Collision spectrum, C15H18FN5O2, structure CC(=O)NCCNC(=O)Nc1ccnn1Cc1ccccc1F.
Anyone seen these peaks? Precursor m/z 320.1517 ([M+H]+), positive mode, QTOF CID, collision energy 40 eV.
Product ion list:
# M/Z|relative abundance|Annotation
109.0454|100|C7H6F+
86.0602|14|C4H8NO+
83.0294|2|
87.0554|2|C3H7N2O+
Ion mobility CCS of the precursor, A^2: 172.0
